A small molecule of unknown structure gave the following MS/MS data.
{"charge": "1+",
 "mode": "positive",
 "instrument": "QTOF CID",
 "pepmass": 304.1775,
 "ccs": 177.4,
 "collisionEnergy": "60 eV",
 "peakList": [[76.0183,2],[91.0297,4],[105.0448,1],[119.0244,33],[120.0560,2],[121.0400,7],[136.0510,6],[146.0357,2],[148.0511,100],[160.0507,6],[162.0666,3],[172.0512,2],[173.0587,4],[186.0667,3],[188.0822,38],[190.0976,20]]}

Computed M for [M+H]+: 304.1775 - 1.0073 = 303.1702
Formula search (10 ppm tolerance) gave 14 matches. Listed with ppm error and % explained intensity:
C10H24F3N5S -0.8 ppm, 19%
C7H23ClFN9O +1.4 ppm, 21%
C15H21N5O2 +2.3 ppm, 100%
C10H22ClN9 +5.1 ppm, 96%
C10H19F2N9 -9.6 ppm, 39%
Fragment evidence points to C15H21N5O2; deviation +2.3 ppm, 8 rings plus double bonds.
Observed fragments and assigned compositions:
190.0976 C10H12N3O+, loss of C5H10N2O
188.0822 C10H10N3O+, loss of C5H12N2O
148.0511 C7H6N3O+, loss of C8H16N2O
121.0400 C6H5N2O+, loss of C9H17N3O
119.0244 C6H3N2O+, loss of C9H19N3O
Substructure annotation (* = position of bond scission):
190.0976 *C(=O)Nc1ccc(N2CCCC2)nc1
188.0822 *C(=O)Nc1ccc(N2CCCC2)nc1
121.0400 *C(=O)Nc1ccc(*)nc1
119.0244 *C(=O)Nc1ccc(*)nc1
Matched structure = N1-[6-(pyrrolidin-1-yl)pyridin-3-yl]pyrrolidine-1,3-dicarboxamide, C15H21N5O2, NC(=O)C1CCN(C(=O)Nc2ccc(N3CCCC3)nc2)C1
